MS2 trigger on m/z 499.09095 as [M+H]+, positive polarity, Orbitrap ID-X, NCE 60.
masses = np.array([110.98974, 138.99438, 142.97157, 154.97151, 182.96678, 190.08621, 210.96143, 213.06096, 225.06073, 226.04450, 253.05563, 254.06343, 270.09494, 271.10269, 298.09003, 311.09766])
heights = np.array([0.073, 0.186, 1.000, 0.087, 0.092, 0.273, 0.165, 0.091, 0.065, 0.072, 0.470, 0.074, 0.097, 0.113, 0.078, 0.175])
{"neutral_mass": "498.0839", "formula": "C25H23ClN2O3S2", "fragments": "270.09494 C16H16NOS+; 210.96143 C9H4ClO2S+; 182.96678 C8H4ClOS+; 154.97151 C7H4ClS+; 142.97157 C6H4ClS+", "class": "Organoheterocyclic compounds > Oxazinanes > Morpholines", "smiles": "O=C1NC(c2ccc(N3CCOCC3)cc2)(c2ccsc2)CC(O)=C1Sc1ccccc1Cl", "name": "GNE-140"}
